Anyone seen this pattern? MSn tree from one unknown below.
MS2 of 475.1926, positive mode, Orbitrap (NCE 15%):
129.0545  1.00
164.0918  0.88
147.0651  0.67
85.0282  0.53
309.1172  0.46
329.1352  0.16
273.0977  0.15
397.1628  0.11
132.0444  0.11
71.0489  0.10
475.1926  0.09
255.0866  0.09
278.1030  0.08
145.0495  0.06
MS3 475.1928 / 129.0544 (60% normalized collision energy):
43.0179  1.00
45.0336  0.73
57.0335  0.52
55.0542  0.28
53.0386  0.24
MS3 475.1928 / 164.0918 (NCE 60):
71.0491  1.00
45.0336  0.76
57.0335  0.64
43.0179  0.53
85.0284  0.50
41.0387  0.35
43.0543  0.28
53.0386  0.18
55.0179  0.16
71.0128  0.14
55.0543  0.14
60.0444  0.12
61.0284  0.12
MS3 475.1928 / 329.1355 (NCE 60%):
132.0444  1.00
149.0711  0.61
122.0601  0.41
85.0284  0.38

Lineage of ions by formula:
C20H31N2O11+, minus C14H22N2O8 gives C6H9O3+
1. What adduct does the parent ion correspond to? [M+NH4]+
2. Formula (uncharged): C20H27NO11
3. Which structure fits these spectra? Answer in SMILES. c1(O)ccc(C(C#N)OC2OC(CO)C(O)C(O)C2OC2OC(C)C(O)C(O)C2O)cc1
